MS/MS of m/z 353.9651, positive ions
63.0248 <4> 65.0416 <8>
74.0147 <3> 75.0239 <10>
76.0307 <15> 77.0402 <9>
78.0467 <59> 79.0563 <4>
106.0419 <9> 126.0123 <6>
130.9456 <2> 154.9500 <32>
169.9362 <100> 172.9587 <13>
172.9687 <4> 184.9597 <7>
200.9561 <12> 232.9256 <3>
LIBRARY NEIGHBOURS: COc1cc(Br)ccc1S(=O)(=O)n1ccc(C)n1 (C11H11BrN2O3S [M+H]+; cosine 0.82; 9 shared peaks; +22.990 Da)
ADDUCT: [M+H]+
NEUTRAL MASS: 352.9569
FORMULA: C10H12BrNO6S
FRAGMENTS: 169.9362 C6H3BrO+, 154.9500 C6H4Br+, 78.0467 C6H6+
DIAGNOSTIC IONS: 77.0402 = phenyl
RDBE: 5
SMILES: COc1ccc(S(=O)(=O)NCC(O)C(=O)O)c(Br)c1
NAME: (2S)-3-(2-bromo-4-methoxybenzenesulfonamido)-2-hydroxypropanoic acid
INSTRUMENT: Bruker timsTOF Pro 2
COLLISION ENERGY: 60 eV
CCS: 162.9
